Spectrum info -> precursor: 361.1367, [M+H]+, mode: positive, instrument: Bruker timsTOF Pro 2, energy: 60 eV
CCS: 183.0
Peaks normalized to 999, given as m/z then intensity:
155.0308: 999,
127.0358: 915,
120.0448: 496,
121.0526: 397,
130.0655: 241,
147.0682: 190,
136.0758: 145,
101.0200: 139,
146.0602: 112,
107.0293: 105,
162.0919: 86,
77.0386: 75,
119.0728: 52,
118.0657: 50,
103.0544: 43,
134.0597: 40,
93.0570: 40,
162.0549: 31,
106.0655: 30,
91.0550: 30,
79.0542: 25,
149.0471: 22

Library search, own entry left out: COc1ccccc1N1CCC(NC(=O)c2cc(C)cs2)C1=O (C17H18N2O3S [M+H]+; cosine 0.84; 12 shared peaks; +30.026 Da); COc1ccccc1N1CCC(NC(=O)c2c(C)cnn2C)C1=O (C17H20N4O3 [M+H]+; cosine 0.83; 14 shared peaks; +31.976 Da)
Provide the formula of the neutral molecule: C19H18F2N2O3
Identify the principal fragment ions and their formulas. 155.0308 C8H5F2O+, 127.0358 C7H5F2+, 120.0448 C7H6NO+
Precursor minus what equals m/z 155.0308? C11H14N2O2
Diagnostic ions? 77.0386 = phenyl
Key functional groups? amide; lactam; methoxy; benzene ring; aryl fluoride
Name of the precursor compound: 2,5-difluoro-N-[1-(2-methoxyphenyl)-2-oxopyrrolidin-3-yl]-4-methylbenzamide
Write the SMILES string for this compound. COc1ccccc1N1CCC(NC(=O)c2cc(F)c(C)cc2F)C1=O
